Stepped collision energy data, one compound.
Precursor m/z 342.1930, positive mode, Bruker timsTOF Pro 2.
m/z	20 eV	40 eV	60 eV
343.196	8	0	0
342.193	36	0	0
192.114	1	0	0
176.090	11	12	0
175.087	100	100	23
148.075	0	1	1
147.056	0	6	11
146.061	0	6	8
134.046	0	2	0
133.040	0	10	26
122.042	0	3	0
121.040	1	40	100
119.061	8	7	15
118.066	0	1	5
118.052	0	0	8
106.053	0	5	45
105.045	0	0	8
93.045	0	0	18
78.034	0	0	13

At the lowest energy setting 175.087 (C10H11N2O+) is the base peak; at the highest, 121.040 (C6H5N2O+) is.
adduct: [M+H]+
fragments: 175.087 C10H11N2O+, 147.056 C8H7N2O+, 133.040 C7H5N2O+, 121.040 C6H5N2O+, 119.061 C7H7N2+, 106.053 C6H6N2+, 93.045 C5H5N2+, 78.034 C5H4N+
formula: C18H23N5O2
smiles: C(=O)(c1ccc(NCC2CC2)nc1)N1CC(OC)CC1c1ncc[nH]1
